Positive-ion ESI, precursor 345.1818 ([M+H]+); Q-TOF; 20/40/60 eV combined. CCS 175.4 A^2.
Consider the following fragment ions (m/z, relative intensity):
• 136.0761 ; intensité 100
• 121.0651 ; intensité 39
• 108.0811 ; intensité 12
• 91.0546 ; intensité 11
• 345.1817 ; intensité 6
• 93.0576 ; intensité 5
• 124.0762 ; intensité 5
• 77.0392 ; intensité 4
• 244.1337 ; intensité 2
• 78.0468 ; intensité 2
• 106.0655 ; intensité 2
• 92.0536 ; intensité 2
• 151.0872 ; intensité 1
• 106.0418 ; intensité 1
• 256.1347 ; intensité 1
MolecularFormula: C19H24N2O4
Inferred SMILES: COc1cccc(COC(C)C(=O)NCc2c(C)cc(C)[nH]c2=O)c1
